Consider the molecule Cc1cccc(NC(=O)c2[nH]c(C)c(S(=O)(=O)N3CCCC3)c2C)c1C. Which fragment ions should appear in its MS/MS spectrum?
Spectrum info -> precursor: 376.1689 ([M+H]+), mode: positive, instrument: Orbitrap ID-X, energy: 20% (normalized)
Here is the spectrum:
72.080 8 C4H10N+
95.085 8
122.096 56 C8H12N+
183.101 33
229.100 6 C10H17N2O2S+
255.079 12 C11H15N2O3S+
305.096 8 C15H17N2O3S+
376.169 100 C19H26N3O3S+
